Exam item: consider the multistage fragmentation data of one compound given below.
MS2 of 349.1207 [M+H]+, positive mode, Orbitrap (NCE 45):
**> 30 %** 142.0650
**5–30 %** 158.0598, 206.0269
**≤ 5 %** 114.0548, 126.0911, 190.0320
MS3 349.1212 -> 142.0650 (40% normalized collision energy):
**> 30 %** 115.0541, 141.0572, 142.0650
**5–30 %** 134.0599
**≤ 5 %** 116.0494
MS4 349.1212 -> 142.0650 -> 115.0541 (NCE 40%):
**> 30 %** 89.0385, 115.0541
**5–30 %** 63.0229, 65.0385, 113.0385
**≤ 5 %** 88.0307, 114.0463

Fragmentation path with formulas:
C17H21N2O4S+ -(C7H13NO4S)-> C10H8N+ -(CHN)-> C9H7+
Predicted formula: C17H20N2O4S
Tentative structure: CCC1C(C(=O)O)CCN1S(=O)(=O)c1c(C)ccc2cccnc12
